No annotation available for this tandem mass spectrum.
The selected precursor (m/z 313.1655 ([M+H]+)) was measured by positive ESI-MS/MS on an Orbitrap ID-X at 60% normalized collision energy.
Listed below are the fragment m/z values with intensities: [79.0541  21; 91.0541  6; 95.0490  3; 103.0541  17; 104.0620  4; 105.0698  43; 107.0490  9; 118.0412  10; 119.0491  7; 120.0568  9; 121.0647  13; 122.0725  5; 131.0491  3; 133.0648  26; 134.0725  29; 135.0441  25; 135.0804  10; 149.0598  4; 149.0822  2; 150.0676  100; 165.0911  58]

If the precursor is [M+H]+, then M = 313.1655 - 1.0073 = 312.1582 Da.
Searched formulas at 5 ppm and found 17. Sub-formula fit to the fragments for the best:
C17H20N4O2 -1.3 ppm, 100%
C16H24O6 +3.0 ppm, 99%
C14H21FN4O3 -5.0 ppm, 100%
Result: C17H20N4O2 (-1.3 ppm, RDBE 10). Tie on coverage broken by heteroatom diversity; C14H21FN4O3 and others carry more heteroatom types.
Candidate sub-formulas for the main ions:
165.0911 C10H13O2+, loss of C7H8N4
150.0676 C9H10O2+, loss of C8H11N4
134.0725 C9H10O+, loss of C8H11N4O
133.0648 C9H9O+, loss of C8H12N4O
105.0698 C8H9+, loss of C9H12N4O2
So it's COc1ccc(CCNc2nccn3nc(C)cc23)cc1OC, which fits C17H20N4O2.
